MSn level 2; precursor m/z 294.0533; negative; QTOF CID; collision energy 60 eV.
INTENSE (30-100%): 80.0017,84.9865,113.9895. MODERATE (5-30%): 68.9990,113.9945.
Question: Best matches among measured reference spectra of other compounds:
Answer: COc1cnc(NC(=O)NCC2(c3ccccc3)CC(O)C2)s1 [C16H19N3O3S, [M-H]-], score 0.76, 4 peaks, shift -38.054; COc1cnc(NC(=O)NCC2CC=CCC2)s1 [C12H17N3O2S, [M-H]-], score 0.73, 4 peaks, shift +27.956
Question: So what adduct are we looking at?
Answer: [M-H]-
Question: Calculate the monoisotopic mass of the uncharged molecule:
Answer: 295.0602
Question: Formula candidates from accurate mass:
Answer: C11H16F2NO2PS (-0.6 ppm), C10H12F3N3O2S (+1.2 ppm), C9H18N3O2PS2 (+9.4 ppm); 49 CHNOPSFCl formulas within 10 ppm
Question: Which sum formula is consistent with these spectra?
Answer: C10H12F3N3O2S
Question: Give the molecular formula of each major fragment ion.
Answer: 113.9895 C3H2N2OS-; 84.9865 C2HN2S-
Question: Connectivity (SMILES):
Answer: COc1cnc(NC(=O)NCC2CC2C(F)(F)F)s1
